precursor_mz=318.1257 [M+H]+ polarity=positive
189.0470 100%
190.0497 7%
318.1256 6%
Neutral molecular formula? C16H16FN3O3. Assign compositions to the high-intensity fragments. 189.0470 C10H6FN2O+. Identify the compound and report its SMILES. c1c(C(=O)NC(CC2CC2)C(=O)O)cnn1-c1ccc(F)cc1. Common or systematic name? 3-cyclopropyl-2-{[1-(4-fluorophenyl)-1H-pyrazol-4-yl]formamido}propanoic acid. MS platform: Bruker timsTOF Pro 2. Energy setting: 20 eV. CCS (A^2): 176.4.
